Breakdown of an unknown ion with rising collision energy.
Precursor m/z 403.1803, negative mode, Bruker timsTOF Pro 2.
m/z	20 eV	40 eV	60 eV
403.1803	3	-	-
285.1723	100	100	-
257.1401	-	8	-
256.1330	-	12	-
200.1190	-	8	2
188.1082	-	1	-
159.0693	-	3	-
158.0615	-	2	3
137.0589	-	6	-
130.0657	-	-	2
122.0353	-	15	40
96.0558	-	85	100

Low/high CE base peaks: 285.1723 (C16H21N4O-) / 96.0558 (C4H6N3-).
Adduct: [M-H]-
Formula: C20H28N4O3S
Smiles: CCN(CC(=O)Nc1cc(C)nn1C1CCS(=O)(=O)C1)c1ccc(C)cc1C
